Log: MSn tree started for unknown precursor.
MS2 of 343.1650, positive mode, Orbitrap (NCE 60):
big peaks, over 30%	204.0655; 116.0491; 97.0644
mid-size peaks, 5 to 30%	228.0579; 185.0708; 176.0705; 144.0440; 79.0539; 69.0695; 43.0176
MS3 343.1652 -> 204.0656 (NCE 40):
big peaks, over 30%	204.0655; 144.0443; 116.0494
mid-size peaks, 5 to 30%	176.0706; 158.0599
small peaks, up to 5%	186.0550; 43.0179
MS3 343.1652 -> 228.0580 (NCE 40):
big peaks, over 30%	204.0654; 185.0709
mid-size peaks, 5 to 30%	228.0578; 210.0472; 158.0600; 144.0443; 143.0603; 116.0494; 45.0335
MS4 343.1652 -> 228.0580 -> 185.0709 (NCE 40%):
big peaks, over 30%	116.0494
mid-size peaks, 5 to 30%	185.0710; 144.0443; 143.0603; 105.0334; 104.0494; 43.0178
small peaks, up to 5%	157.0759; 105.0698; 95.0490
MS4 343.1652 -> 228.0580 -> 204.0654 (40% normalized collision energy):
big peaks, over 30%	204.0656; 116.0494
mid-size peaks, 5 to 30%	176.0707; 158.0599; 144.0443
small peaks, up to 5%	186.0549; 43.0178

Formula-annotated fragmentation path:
C19H23N2O4+ -(C8H13NO)-> C11H10NO3+
Which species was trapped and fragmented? [M+H]+. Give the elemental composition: C19H22N2O4. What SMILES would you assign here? Cc1oc(-c2ccccc2)nc1C(=O)N1CCOC2(CCCOC2)C1.
